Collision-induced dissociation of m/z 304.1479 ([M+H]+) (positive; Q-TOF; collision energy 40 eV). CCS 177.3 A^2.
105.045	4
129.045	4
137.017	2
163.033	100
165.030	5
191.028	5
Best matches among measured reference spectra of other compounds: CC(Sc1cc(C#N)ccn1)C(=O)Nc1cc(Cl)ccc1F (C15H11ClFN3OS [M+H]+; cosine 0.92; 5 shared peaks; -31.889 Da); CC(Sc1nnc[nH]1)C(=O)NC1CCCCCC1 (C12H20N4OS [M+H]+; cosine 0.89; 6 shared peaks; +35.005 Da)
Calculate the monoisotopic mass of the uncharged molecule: 303.1405
Which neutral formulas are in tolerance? C16H21N3OS (+0.3 ppm), C13H19F2N3O3 (+3.9 ppm), C10H24Cl2FN5 (+4.4 ppm), C17H22NO2P (+6.0 ppm), C12H21N3O6 (-8.0 ppm); 28 CHNOPSFCl formulas within 10 ppm
Composition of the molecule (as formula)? C16H21N3OS
Fragment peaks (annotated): 191.028 C9H7N2OS+, 163.033 C8H7N2S+, 105.045 C6H5N2+
Present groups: amide; nitrile; thioether; pyridine
Canonical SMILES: CC(Sc1cc(C#N)ccn1)C(=O)NC1CCCCC1C
